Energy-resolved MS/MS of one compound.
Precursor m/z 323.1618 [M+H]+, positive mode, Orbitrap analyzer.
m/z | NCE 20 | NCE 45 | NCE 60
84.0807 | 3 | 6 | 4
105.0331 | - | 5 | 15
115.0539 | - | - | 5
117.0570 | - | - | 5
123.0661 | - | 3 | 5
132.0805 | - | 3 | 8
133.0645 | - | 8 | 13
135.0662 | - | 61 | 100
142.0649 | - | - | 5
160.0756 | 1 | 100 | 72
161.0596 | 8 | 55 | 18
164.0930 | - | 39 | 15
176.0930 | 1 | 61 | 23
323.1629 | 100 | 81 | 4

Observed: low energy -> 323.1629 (C17H19N6O+) base peak; high energy -> 135.0662 (C6H7N4+) base peak.
Fragment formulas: 176.0930 C8H10N5+; 164.0930 C7H10N5+; 160.0756 C10H10NO+; 135.0662 C6H7N4+; 133.0645 C9H9O+; 105.0331 C7H5O+
What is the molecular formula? C17H18N6O
Structure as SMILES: Cc1nnc2c(N3CC4CC(C3)c3cccc(=O)n3C4)nccn12
Assigned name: 11-{3-methyl-[1,2,4]triazolo[4,3-a]pyrazin-8-yl}-7,11-diazatricyclo[7.3.1.0^{2,7}]trideca-2,4-dien-6-one
